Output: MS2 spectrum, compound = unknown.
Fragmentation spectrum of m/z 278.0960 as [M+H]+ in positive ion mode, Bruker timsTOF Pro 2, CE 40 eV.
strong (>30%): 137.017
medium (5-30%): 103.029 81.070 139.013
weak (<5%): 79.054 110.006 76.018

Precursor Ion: C13H16N3O2S+
Fragments: 137.017 C6H5N2S+, 81.070 C6H9+, 79.054 C6H7+
Formula: C13H15N3O2S
Rdbe: 8
Smiles: O=C(NC1CCC(O)CC1)c1nc2cccnc2s1
